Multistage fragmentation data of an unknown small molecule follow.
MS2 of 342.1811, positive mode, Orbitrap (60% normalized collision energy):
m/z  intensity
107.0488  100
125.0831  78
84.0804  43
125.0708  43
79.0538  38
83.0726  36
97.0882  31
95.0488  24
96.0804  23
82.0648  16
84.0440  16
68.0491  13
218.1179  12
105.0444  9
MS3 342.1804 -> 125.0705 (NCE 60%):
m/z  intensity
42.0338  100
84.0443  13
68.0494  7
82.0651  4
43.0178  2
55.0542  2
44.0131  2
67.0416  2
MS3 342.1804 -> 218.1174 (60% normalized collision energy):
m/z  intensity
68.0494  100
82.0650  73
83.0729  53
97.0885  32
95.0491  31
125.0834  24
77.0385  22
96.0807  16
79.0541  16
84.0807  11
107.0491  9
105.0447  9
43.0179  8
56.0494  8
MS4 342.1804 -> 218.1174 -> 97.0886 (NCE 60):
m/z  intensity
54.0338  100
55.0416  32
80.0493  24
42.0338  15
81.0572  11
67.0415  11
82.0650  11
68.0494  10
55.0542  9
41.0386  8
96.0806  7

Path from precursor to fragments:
C19H24N3O3+ -(C13H15NO2)-> C6H9N2O+
C19H24N3O3+ -(C6H8N2O)-> C13H16NO2+ -(C7H5O2)-> C6H11N+
Q: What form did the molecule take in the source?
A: [M+H]+
Q: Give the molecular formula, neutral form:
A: C19H23N3O3
Q: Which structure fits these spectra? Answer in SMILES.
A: Cc1cc(OC2CCCN(C(=O)COc3ccccc3)C2)nc(C)n1
